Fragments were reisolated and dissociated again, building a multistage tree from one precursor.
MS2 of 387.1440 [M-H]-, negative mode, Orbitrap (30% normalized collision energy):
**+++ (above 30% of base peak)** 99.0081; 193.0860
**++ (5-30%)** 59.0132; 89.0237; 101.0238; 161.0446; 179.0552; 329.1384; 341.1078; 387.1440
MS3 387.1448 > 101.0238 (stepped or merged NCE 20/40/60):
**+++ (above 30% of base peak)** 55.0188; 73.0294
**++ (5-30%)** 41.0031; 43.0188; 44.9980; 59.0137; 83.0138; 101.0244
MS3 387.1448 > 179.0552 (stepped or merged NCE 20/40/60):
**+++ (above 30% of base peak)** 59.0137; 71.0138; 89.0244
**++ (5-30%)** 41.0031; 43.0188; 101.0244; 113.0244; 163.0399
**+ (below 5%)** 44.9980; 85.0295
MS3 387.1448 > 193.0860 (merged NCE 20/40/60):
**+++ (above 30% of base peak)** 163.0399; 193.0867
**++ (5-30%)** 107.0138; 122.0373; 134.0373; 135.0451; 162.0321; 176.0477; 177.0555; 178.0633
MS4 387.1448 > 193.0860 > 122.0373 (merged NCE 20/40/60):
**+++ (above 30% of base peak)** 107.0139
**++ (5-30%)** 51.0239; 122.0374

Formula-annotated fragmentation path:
C21H23O7- -(C17H18O4)-> C4H5O3-
C21H23O7- -(C10H10O4)-> C11H13O3- -(C4H7O)-> C7H6O2-
Empirical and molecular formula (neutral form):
C21H24O7
Which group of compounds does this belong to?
Lignans, neolignans and related compounds / Furanoid lignans
In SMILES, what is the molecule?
COc1cc(CC2(O)C(=O)OCC2Cc2ccc(OC)c(OC)c2)ccc1O
Known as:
Trachelogenin
